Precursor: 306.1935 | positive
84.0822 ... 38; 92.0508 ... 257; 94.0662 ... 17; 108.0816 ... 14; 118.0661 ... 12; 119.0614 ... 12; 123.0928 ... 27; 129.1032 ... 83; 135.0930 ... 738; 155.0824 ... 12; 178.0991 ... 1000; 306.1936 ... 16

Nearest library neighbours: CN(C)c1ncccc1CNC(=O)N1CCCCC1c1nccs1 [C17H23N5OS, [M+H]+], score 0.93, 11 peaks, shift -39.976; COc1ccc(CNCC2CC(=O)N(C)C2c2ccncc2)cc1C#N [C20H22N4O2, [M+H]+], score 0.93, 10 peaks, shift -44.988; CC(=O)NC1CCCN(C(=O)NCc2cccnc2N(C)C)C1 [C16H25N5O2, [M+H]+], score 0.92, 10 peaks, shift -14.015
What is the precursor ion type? [M+H]+
Formulas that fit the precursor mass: C13H28N3O3P (-2.0 ppm), C14H28ClN3O2 (-2.6 ppm), C15H23N5O2 (+3.4 ppm), C10H21F2N9 (-8.4 ppm); 12 CHNOPSFCl formulas within 10 ppm
Elemental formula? C15H23N5O2
MS2 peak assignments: 178.0991 C9H12N3O+; 135.0930 C8H11N2+; 129.1032 C6H13N2O+; 92.0508 C6H6N+; 84.0822 C5H10N+
Give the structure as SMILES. CN(C)c1ncccc1CNC(=O)NC1CCCCNC1=O
Instrument: Bruker timsTOF Pro 2
Which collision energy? 20/40/60 eV combined
CCS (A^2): 172.6
